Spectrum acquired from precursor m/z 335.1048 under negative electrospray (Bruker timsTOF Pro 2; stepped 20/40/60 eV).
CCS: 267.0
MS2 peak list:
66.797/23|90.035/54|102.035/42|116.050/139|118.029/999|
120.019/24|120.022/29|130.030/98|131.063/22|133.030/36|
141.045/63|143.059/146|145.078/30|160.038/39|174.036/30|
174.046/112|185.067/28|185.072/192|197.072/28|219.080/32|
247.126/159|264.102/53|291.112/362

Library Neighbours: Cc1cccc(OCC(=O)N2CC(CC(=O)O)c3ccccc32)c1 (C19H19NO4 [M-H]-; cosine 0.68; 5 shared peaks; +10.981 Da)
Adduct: [M-H]-
Neutral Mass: 336.1110
Formula: C19H16N2O4
Smiles: O=C(O)C1c2ccccc2CCN1C(=O)Cc1noc2ccccc12
